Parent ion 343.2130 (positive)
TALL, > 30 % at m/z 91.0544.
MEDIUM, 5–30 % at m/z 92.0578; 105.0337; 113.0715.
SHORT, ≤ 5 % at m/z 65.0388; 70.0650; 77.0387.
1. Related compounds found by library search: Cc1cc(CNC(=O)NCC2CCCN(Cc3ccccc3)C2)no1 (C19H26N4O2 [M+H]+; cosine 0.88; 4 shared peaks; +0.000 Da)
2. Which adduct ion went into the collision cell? [M+H]+
3. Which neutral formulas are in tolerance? C10H28FN8O2P (+0.1 ppm), C11H28ClFN8O (-0.4 ppm), C19H26N4O2 (+0.4 ppm), C16H30ClF3N2 (+2.2 ppm), C15H22N10 (+8.3 ppm); 32 CHNOPSFCl formulas within 10 ppm
4. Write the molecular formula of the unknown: C19H26N4O2
5. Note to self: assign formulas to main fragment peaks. 113.0715 C5H9N2O+; 91.0544 C7H7+; 77.0387 C6H5+
6. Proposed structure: Cc1nc(NC(=O)NCC2CCN(Cc3ccccc3)CC2)oc1C
7. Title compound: 1-[(1-benzylpiperidin-4-yl)methyl]-3-(4,5-dimethyl-1,3-oxazol-2-yl)urea
8. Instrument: Bruker timsTOF Pro 2
9. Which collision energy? 60 eV
10. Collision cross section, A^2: 187.6
